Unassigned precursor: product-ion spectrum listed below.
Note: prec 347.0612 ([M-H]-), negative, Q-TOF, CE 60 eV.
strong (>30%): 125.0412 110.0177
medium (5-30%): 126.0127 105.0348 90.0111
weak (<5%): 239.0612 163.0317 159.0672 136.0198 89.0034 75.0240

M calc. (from [M-H]-): 347.0612 + 1.0073 = 348.0685 Da
Mass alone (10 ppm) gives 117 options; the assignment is C15H13FN4O3S, error -2.2 ppm, RDBE 11.
The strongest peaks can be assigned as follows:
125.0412 C7H6FO-, loss of C8H6N4O2S
105.0348 C7H5O-, loss of C8H7FN4O2S
89.0034 C6HO-, loss of C9H11FN4O2S
75.0240 C6H3-, loss of C9H9FN4O3S
Putative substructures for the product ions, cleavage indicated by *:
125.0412 *c1ccc(OC)c(F)c1
105.0348 *c1ccc(OC)c(*)c1
This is 3-fluoro-4-methoxy-N-[3-(pyridin-4-yl)-1H-pyrazol-5-yl]benzene-1-sulfonamide (C15H13FN4O3S): COc1ccc(S(=O)(=O)Nc2cc(-c3ccncc3)n[nH]2)cc1F
